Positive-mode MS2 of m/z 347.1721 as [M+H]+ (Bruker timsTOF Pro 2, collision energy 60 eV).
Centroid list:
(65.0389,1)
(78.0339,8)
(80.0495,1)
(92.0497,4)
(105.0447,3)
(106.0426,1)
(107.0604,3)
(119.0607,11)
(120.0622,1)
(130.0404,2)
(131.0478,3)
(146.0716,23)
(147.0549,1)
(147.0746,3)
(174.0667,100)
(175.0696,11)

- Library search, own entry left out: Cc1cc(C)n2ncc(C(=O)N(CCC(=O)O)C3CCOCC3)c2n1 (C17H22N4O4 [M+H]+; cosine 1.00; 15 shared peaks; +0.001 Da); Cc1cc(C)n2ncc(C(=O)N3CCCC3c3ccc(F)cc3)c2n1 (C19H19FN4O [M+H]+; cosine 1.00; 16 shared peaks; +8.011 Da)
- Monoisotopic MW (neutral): 346.1641
- Neutral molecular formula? C17H22N4O4
- Formula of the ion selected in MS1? C17H23N4O4+
- how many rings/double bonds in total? 9
- Canonical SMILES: C(=O)(O)C1(COC)CCCN(C(=O)c2cnn3c(C)cc(C)nc23)C1
